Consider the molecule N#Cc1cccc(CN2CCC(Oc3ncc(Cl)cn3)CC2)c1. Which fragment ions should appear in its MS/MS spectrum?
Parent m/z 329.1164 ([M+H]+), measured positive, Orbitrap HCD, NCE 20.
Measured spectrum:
84.0807;0.03 <C5H10N+>
116.0497;0.02 <C8H6N+>
145.0759;0.03 <C9H9N2+>
199.1229;0.56 <C13H15N2+>
329.1161;1.00 <C17H18ClN4O+>
